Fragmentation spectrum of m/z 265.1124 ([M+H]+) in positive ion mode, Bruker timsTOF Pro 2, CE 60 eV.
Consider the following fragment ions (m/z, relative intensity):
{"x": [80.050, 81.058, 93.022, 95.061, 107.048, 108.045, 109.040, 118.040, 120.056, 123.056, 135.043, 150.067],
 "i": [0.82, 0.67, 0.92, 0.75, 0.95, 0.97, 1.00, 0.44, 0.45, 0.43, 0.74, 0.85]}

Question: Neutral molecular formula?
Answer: C12H16N4OS
Question: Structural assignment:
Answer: CCC(C)Sc1nncn1-c1ccc(OC)nc1
